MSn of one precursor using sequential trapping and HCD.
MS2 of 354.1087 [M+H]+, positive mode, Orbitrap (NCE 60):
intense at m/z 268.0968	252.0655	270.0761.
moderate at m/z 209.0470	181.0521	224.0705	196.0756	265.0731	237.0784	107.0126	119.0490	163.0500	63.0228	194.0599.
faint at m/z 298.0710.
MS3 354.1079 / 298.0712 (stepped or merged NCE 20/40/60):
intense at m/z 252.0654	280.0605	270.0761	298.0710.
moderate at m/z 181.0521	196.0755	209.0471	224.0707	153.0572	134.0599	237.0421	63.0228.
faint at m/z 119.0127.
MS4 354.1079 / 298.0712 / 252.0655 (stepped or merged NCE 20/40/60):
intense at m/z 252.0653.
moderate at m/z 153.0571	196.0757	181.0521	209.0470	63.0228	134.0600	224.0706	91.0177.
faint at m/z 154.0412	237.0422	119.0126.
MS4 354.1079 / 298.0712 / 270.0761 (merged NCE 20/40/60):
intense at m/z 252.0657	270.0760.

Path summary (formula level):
C18H16N3O5+, minus C2H4N2 gives C16H12NO5+, minus CH2O2 gives C15H10NO3+
C18H16N3O5+, minus C2H4N2 gives C16H12NO5+, minus CO gives C15H12NO4+
FORMULA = C18H15N3O5
SMILES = COc1cccc(-c2c(C(=O)O)nnn2-c2ccc3c(c2)OCCO3)c1
